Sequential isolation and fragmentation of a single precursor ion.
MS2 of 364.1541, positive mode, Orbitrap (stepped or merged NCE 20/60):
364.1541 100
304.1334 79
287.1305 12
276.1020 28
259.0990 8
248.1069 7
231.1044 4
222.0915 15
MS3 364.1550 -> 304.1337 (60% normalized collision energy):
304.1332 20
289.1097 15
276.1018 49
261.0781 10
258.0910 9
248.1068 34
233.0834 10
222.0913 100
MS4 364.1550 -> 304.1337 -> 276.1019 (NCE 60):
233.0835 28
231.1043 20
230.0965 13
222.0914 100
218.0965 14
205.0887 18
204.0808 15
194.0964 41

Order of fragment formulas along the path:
C22H22NO4+ -(C2H4O2)-> C20H18NO2+ -(C2H4)-> C18H14NO2+
{"adduct": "[M+H]+", "formula": "C22H21NO4", "smiles": "COC(=O)C(O)c1c(C)nc2ccccc2c1-c1ccc2c(c1)CCCO2"}
